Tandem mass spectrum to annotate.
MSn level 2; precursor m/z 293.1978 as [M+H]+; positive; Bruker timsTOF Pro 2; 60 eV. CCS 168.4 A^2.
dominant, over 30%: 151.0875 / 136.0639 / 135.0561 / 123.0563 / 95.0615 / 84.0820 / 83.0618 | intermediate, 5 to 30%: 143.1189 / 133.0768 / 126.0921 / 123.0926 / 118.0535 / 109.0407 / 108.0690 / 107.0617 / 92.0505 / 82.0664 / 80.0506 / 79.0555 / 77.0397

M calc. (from [M+H]+): 293.1978 - 1.0073 = 292.1905 Da
There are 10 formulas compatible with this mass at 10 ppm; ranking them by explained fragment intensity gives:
C15H24N4O2 +2.0 ppm, 100%
C10H25ClN8 +5.0 ppm, 71%
C8H21FN10O +7.3 ppm, 52%
C8H24N10S -0.3 ppm, 34%
C12H25FN4O3 -1.9 ppm, 24%
No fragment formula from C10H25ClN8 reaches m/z 126.0921, yet C15H24N4O2 explains it as C7H12NO+.
The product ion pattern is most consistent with C15H24N4O2 (mass error +2.0 ppm, RDBE 6).
How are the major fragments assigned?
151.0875 C8H11N2O+, loss of C7H14N2O
136.0639 C7H8N2O+, loss of C8H17N2O
135.0561 C7H7N2O+, loss of C8H18N2O
123.0563 C6H7N2O+, loss of C9H18N2O
84.0820 C5H10N+, loss of C10H15N3O2; tetrahydropyridinium (piperidine type)
Suggested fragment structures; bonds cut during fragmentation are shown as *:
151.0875 *C(=O)c1c(C)n[nH]c1C(C)C
84.0820 *C1CCCN(*)C1
Verdict: [nH]1nc(C)c(C(=O)N2CCCC(NC(C)=O)C2)c1C(C)C (formula C15H24N4O2).
